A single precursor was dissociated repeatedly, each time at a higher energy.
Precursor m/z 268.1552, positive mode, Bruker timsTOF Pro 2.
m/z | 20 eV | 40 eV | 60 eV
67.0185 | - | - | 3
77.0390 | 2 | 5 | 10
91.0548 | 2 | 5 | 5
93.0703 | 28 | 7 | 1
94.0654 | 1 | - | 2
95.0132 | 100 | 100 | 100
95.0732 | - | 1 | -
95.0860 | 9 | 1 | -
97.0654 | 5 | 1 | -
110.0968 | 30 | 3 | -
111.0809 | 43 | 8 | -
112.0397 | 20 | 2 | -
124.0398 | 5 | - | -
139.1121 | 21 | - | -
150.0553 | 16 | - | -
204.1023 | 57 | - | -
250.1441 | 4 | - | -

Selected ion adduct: [M+H]+
Main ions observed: 204.1023 C12H14NO2+; 150.0553 C8H8NO2+; 139.1121 C9H15O+; 112.0397 C5H6NO2+; 111.0809 C7H11O+; 110.0968 C7H12N+; 95.0132 C5H3O2+; 93.0703 C7H9+
Formula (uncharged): C14H21NO4
Q: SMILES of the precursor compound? CCOC1CC(O)(CNC(=O)c2ccoc2)C1(C)C
